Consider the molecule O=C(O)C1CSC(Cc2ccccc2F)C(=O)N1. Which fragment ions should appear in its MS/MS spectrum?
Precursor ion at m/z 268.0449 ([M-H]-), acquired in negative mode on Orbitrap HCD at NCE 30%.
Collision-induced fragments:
[41.998,7] [CNO-] [115.010,9] [C4H5NOS-] [133.012,58] [C8H5S-] [135.027,13] [C8H7S-]
[144.045,9] [C9H6NO-] [161.006,3] [C9H5OS-] [163.022,3] [C9H7OS-] [170.061,5] [C11H8NO-]
[190.067,22] [C11H9FNO-] [204.048,100] [C11H10NOS-]
